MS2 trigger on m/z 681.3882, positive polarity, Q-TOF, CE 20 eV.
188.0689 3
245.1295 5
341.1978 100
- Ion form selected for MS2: [2M+H]+
- Which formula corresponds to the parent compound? C19H24N4O2
- Which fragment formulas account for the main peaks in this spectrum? 341.1978 C19H25N4O2+, 245.1295 C14H17N2O2+
- Functional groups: amide; lactam; benzene ring; pyrazole
- What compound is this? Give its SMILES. CCN(Cc1cnn(CC)c1)C(=O)c1ccc2c(c1)C(C)(C)C(=O)N2
